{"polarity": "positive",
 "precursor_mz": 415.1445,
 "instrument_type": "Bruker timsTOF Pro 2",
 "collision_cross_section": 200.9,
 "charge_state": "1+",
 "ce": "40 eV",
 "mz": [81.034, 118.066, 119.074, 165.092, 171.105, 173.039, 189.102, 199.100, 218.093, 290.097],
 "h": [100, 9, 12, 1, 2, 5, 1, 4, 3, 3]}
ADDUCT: [M+H]+
FORMULA: C20H22N4O4S
GROUPS: amide, aniline nitrogen, sulfonamide, benzene ring, furan, pyrazole
SMILES: C(C(=O)NCc1ccco1)n1nc(C)c(S(=O)(=O)N2CCc3ccccc32)c1C
